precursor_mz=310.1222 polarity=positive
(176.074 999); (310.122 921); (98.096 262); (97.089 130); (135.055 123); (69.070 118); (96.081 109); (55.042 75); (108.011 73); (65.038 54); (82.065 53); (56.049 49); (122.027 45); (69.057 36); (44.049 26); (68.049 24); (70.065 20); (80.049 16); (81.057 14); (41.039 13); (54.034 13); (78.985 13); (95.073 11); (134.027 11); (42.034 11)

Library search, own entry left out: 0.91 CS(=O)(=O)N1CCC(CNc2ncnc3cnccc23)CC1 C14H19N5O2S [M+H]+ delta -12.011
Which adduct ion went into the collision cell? [M+H]+
Possible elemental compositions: C12H13F2N7O (-0.1 ppm), C14H19N3O3S (+0.7 ppm), C13H21ClFNO4 (+2.0 ppm), C14H17ClFN5 (-2.4 ppm); 19 CHNOPSFCl formulas within 5 ppm
Empirical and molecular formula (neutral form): C14H19N3O3S
How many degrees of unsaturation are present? 7
What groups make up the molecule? sulfonamide, benzene ring, piperidine
Please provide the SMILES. CS(=O)(=O)N1CCC(CNc2nc3ccccc3o2)CC1
Instrument: Orbitrap ID-X, MSn scans merged into one pseudo-MS2
CE: NCE 20/40/45/60 merged
